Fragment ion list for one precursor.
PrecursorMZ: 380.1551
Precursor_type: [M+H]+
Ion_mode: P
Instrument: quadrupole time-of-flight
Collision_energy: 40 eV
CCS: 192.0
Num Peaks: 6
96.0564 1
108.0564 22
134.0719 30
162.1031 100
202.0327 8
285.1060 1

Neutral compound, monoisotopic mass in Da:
379.1467
Which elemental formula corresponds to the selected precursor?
C20H22N5OS+
Formula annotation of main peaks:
162.1031 C9H12N3+, 134.0719 C7H8N3+, 108.0564 C5H6N3+
Looking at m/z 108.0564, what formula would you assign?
C5H6N3+
Proposed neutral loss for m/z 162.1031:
C11H10N2OS
Molecular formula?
C20H21N5OS
Unsaturation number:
13
Identify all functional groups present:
amide; benzene ring; piperidine; thiazole; pyrimidine
Which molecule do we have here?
2-benzyl-N-[1-(pyrimidin-2-yl)piperidin-3-yl]-1,3-thiazole-4-carboxamide
Any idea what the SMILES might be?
c1ccccc1Cc1nc(C(=O)NC2CCCN(c3ncccn3)C2)cs1
